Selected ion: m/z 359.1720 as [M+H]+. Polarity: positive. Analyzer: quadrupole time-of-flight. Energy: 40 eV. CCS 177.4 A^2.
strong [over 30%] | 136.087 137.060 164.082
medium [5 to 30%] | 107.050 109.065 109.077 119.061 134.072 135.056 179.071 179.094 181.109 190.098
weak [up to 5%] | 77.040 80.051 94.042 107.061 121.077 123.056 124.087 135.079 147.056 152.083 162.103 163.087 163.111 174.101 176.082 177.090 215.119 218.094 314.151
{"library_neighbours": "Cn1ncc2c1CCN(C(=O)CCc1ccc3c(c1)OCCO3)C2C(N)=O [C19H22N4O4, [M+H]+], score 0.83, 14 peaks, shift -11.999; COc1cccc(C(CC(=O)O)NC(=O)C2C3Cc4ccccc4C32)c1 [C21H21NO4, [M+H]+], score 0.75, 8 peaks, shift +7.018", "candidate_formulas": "C12H28Cl2N6O2 (-1.0 ppm), C18H22N4O4 (+1.7 ppm), C16H27N2O5P (-2.9 ppm), C14H30O8S (-4.0 ppm), C18H23ClN6 (-7.1 ppm); 67 CHNOPSFCl formulas within 10 ppm", "formula": "C18H22N4O4", "fragments": "190.098 C10H12N3O+; 179.094 C8H11N4O+; 164.082 C8H10N3O+; 137.060 C8H9O2+; 136.087 C7H10N3+; 135.056 C7H7N2O+; 134.072 C7H8N3+; 109.065 C7H9O+", "groups": "amide; methoxy; benzene ring; pyrazole", "smiles": "COc1ccc(OCCC(=O)N2CCc3c(cnn3C)C2C(N)=O)cc1"}
